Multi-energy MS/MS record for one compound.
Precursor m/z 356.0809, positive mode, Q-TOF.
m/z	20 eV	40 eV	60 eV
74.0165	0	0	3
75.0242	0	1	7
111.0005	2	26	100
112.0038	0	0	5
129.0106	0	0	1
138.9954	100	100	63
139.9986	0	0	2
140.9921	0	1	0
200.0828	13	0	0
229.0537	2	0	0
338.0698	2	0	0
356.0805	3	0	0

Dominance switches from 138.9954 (C7H4ClO+) to 111.0005 (C6H4Cl+) across the collision energy range.
{"adduct": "[M+H]+", "fragments": "138.9954 C7H4ClO+; 111.0005 C6H4Cl+", "formula": "C18H14ClN3O3", "smiles": "Cc1cc(C(=O)Nc2ccccc2NC(=O)c2ccc(Cl)cc2)on1", "name": "N-[2-(4-chlorobenzamido)phenyl]-3-methyl-1,2-oxazole-5-carboxamide"}
